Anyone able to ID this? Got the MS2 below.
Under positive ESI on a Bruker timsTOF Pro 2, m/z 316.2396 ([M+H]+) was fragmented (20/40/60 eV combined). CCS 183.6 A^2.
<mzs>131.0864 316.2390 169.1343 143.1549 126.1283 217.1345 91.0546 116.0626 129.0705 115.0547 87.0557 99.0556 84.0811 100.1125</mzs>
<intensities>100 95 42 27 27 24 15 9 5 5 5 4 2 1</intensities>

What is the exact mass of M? 315.2311. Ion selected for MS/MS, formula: C19H30N3O+. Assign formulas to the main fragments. 217.1345 C13H17N2O+, 169.1343 C9H17N2O+, 143.1549 C8H19N2+, 131.0864 C10H11+, 126.1283 C8H16N+. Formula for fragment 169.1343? C9H17N2O+. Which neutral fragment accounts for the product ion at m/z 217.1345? C6H13N. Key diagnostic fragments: 91.0546 = benzyl/tropylium; 84.0811 = tetrahydropyridinium (piperidine type). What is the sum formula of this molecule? C19H29N3O. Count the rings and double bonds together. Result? 7. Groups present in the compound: tertiary amine; urea; benzene ring; piperidine. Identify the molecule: 3-[(2,3-dihydro-1H-inden-5-yl)methyl]-1-[2-(4-methylpiperidin-1-yl)ethyl]urea. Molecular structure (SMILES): CC1CCN(CCNC(=O)NCc2ccc3c(c2)CCC3)CC1.
